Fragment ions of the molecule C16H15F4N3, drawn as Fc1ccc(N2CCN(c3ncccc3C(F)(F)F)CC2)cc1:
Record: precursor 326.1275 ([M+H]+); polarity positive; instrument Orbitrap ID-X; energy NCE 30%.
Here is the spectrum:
189.063 999 C8H8F3N2+
326.127 190 C16H16F4N3+
138.071 172 C8H9FN+
169.057 82 C8H7F2N2+
136.056 22 C8H7FN+
